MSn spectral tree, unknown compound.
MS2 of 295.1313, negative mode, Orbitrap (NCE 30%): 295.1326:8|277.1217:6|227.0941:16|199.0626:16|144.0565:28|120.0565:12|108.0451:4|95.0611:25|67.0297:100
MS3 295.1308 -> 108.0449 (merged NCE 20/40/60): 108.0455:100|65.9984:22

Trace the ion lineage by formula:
C15H15N6O- -(C9H9N5)-> C6H6NO-
Name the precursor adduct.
[M-H]-
From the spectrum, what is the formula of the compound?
C15H16N6O
SMILES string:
CCc1cc(C(=O)NCc2cccnc2-n2ccnc2)n[nH]1
